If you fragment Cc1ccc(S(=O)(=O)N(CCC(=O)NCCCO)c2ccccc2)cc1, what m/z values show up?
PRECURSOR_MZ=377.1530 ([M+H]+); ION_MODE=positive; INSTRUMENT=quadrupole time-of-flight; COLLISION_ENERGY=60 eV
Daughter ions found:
106.0658 100 C7H8N+
77.0388 8 C6H5+
118.0660 6 C8H8N+
91.0548 6 C7H7+
79.0546 5 C6H7+
73.0525 5 C3H7NO+
105.0578 4 C7H7N+
104.0501 2 C7H6N+
CCS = 186.3
